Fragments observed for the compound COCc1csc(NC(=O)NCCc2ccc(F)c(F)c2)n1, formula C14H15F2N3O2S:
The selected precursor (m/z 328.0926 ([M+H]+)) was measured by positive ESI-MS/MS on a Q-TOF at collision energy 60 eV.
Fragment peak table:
69.0455 21
70.9957 84
75.0237 3
86.0064 35
91.0548 4
101.0395 14
113.0171 100
121.0453 7
138.9970 4
141.0518 13
CCS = 168.4
